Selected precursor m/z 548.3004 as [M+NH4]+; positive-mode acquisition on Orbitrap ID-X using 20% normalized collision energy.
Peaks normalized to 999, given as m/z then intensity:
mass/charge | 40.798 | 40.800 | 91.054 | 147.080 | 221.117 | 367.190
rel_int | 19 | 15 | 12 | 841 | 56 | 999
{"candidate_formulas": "C33H38O6 (-0.5 ppm), C17H38F4N6O8 (-4.1 ppm), C21H33F3N10O3 (-4.4 ppm); 141 CHNOPSFCl formulas within 5 ppm", "formula": "C33H38O6", "fragments": "367.190 C23H27O4+; 221.117 C13H17O3+; 147.080 C10H11O+", "class": "Lipids and lipid-like molecules > Glycerolipids > Triradylcglycerols", "groups": "ester, benzene ring", "smiles": "c1(CCCC(=O)OC(COC(=O)CCCc2ccccc2)COC(=O)CCCc2ccccc2)ccccc1", "name": "Glycerol phenylbutyrate"}
